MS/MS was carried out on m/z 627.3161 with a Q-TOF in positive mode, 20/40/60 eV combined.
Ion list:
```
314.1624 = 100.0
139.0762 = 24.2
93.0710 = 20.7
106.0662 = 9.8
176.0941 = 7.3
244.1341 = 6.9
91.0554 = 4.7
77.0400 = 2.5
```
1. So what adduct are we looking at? [2M+H]+
2. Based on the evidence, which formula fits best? C16H19N5O2
3. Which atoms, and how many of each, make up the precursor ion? C32H39N10O4+
4. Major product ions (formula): 314.1624 C16H20N5O2+; 139.0762 C8H11O2+; 93.0710 C7H9+
5. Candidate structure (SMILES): n1nnc(Cc2ccc(NC(=O)C3CC34CCOCC4)cc2)[nH]1
